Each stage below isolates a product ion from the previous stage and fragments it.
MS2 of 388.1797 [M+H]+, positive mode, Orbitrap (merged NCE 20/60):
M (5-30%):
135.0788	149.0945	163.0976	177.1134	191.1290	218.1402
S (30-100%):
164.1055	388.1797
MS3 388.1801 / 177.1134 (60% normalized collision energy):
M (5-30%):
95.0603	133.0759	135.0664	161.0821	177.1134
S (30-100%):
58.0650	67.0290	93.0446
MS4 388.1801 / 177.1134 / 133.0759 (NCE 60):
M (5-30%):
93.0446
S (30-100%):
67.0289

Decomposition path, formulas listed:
C19H26N5O2S+, minus C10H13NO2S gives C9H13N4+, minus CH4N2 gives C8H9N2+
Formula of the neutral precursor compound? C19H25N5O2S
Suggested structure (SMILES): Cc1ccc(S(=O)(=O)N2CCN(C3=CC4=NC(C)CN4C=N3)CC2)cc1C
Any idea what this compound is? 1-(3,4-DIMETHYLBENZENESULFONYL)-4-{2-METHYL-2H,3H-IMIDAZO[1,2-C]PYRIMIDIN-7-YL}PIPERAZINE
